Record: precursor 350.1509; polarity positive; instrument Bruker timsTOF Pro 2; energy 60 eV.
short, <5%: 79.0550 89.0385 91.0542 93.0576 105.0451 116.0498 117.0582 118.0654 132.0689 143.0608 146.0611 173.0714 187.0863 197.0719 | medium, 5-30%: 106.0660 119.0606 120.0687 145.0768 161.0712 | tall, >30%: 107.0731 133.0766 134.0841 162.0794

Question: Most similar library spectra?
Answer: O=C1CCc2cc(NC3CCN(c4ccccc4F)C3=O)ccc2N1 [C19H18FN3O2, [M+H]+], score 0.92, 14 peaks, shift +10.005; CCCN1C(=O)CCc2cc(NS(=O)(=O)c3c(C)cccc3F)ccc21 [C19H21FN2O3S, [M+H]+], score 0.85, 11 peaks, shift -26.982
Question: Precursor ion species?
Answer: [M+H]+
Question: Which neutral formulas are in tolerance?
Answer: C17H20FN3O4 (-0.5 ppm), C13H24F4NO3P (+1.8 ppm), C17H26ClF2NS (-1.8 ppm), C20H19N3O3 (+2.8 ppm), C17H21ClFN5 (-9.5 ppm); 64 CHNOPSFCl formulas within 10 ppm
Question: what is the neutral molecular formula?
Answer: C20H19N3O3
Question: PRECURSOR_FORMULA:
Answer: C20H20N3O3+
Question: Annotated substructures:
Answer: lactam; imide; aniline nitrogen; benzene ring
Question: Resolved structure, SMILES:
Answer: Cc1ccc(N2C(=O)CC(Nc3ccc4c(c3)CCC(=O)N4)C2=O)cc1
